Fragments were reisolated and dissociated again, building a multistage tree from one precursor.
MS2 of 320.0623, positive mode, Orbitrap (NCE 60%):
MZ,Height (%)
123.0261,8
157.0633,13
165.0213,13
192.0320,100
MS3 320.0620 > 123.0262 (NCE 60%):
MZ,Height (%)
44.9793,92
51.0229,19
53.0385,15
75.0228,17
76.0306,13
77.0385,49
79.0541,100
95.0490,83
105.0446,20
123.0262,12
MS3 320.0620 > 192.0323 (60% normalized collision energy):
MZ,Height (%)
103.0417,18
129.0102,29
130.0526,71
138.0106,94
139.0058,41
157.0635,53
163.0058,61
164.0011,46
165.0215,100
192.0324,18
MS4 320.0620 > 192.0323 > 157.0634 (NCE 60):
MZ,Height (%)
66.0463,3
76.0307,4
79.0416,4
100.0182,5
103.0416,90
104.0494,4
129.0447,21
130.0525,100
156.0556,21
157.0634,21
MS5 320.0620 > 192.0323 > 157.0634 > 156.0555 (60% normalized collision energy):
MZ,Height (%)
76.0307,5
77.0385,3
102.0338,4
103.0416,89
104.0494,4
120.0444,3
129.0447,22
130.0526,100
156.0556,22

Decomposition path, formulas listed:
C15H15ClN3OS+ -(C8H8ClN3O)-> C7H7S+
C15H15ClN3OS+ -(C6H8OS)-> C9H7ClN3+ -(Cl)-> C9H7N3+ -(H)-> C9H6N3+
What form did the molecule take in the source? [M+H]+. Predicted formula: C15H14ClN3OS. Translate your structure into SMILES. OC(CCNc1ncnc2ccc(Cl)cc12)c1ccsc1.
